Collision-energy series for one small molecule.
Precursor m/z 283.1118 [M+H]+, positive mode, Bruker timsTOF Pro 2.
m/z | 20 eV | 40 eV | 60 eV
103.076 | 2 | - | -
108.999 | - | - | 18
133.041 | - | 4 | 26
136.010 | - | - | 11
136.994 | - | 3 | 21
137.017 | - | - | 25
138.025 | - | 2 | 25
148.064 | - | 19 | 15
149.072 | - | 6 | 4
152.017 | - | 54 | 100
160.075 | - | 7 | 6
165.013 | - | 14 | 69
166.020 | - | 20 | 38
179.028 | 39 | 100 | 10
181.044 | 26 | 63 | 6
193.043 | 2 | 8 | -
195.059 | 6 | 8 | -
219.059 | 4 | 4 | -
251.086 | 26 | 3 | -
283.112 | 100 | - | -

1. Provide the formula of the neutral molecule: C13H18N2O3S
2. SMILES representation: COCC(CSc1nc2ccc(OC)cc2[nH]1)OC
3. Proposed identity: 2-[(2,3-dimethoxypropyl)sulfanyl]-6-methoxy-1H-1,3-benzodiazole
